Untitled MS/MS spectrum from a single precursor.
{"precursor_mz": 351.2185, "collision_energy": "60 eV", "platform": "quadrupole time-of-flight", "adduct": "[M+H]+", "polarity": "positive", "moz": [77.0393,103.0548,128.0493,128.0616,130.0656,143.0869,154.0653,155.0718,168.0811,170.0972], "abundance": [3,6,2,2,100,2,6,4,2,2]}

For [M+H]+ the neutral molecule weighs 351.2185 - 1.0073 = 350.2112.
Taking C21H26N4O from the 28 candidates at 10 ppm (+1.6 ppm error, RDBE 11).
What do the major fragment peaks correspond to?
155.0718 C11H9N+, loss of C10H18N3O
154.0653 C11H8N+, loss of C10H19N3O
130.0656 C9H8N+, loss of C12H19N3O
Formula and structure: C21H26N4O; CN(C)Cc1cc(OC2CCN(Cc3cccc4[nH]ccc34)C2)ccn1
